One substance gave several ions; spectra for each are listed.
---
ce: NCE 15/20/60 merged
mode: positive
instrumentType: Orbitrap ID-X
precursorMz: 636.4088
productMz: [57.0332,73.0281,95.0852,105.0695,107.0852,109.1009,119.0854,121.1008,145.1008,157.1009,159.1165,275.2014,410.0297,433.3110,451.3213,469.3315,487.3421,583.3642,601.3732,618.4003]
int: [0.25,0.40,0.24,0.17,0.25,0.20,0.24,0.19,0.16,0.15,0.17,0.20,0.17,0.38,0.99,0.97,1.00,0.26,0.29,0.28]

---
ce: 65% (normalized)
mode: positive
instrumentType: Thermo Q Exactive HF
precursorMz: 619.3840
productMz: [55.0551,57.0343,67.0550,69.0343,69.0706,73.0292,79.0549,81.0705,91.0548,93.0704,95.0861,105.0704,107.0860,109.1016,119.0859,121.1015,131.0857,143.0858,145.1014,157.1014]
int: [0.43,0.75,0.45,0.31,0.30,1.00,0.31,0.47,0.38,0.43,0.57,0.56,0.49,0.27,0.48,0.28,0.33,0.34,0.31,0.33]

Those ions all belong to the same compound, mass 618.3750 from 636.4088 as [M+NH4]+; 618.3767 from 619.3840 as [M+H]+.
Formula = C35H54O9
Fragments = from the [M+NH4]+ precursor, 487.3421 C30H47O5+; 469.3315 C30H45O4+; 451.3213 C30H43O3+; 433.3110 C30H41O2+; 73.0281 C3H5O2+
Class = Lipids and lipid-like molecules > Steroids and steroid derivatives > Cycloartanols and derivatives
Np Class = Terpenoids / Triterpenoids / Cycloartane triterpenoids
Smiles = CC1CC2OC3(OC2C(C)(C)O)C1C1(C)CCC24CC25CCC(OC2OCC(O)C(O)C2O)C(C)(C)C5CC=C4C1(C)C3O
Reported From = Actaea simplex
